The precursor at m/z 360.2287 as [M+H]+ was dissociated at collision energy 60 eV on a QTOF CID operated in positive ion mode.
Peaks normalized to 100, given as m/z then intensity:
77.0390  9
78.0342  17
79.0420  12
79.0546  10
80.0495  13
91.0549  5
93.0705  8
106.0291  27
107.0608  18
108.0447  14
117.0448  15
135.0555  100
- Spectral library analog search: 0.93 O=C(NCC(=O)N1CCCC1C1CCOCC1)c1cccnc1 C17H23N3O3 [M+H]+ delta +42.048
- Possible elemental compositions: C20H29N3O3 (+1.5 ppm), C10H27F2N9O3 (+2.6 ppm), C17H30F5NO (-9.3 ppm); 28 CHNOPSFCl formulas within 10 ppm
- Which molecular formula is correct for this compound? C20H29N3O3
- Which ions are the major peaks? 135.0555 C7H7N2O+; 117.0448 C7H5N2+; 108.0447 C6H6NO+; 107.0608 C6H7N2+; 106.0291 C6H4NO+; 80.0495 C5H6N+; 79.0420 C5H5N+; 78.0342 C5H4N+
- Rings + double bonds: 8
- Can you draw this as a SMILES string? CCOC1CC(N(C)C(=O)CNC(=O)c2cccnc2)C12CCCCC2
- Title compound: N-{3-ethoxyspiro[3.5]nonan-1-yl}-N-methyl-2-[(pyridin-3-yl)formamido]acetamide
